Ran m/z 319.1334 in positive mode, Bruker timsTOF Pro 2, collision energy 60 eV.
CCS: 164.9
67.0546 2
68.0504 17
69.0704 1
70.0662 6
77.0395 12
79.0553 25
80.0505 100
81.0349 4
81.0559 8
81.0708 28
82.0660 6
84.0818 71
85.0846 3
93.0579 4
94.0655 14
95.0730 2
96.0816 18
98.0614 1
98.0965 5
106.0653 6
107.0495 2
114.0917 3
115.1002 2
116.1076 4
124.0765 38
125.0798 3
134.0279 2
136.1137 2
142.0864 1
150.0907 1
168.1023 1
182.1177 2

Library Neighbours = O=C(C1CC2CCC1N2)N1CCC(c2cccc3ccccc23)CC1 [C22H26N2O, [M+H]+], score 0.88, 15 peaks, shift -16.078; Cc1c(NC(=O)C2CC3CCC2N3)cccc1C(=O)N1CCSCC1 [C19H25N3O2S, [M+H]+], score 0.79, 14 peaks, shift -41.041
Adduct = [M+H]+
Neutral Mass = 318.1249
Formula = C13H22N2O5S
Diagnostic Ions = 70.0662 = pyrrolinium (proline/pyrrolidine immonium)
Rdbe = 4
Name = 7-[(2,2-dimethylmorpholin-4-yl)sulfonyl]-7-azabicyclo[2.2.1]heptane-2-carboxylic acid
Smiles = C1CN(S(=O)(=O)N2C3CCC2C(C(=O)O)C3)CC(C)(C)O1
